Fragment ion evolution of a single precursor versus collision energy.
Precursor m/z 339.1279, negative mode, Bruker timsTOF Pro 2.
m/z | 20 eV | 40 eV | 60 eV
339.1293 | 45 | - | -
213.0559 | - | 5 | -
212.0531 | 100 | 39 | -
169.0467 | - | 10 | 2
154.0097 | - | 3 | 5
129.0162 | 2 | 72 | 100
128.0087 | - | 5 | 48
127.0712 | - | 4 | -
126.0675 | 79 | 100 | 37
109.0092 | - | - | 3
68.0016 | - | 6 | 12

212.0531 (C10H8F2NO2-) is most intense at low collision energy but is overtaken by 129.0162 (C6H3F2O-) at high collision energy.
So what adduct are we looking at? [M-H]-. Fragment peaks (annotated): 212.0531 C10H8F2NO2-; 129.0162 C6H3F2O-; 126.0675 C5H8N3O-; 68.0016 C2N2O-. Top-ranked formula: C15H18F2N4O3. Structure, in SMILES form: CN(C)Cc1nc(C(C)(C)NC(=O)c2cc(F)c(O)c(F)c2)no1.
